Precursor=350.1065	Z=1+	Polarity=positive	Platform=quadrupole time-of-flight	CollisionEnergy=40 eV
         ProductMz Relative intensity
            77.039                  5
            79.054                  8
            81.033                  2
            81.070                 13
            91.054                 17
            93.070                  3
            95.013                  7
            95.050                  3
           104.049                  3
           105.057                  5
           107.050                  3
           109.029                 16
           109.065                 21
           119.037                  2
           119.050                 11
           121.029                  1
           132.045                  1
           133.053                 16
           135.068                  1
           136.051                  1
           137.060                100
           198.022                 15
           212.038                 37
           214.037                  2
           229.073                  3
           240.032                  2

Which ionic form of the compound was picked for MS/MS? [M+H]+
State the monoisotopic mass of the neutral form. 349.0984
Molecular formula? C17H19NO5S
Give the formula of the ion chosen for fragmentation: C17H20NO5S+
Can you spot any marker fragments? 77.039 = phenyl
What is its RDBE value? 9
Which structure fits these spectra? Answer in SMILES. CC(C)c1ccoc1C(=O)N1CCOc2ccc(S(C)(=O)=O)cc21
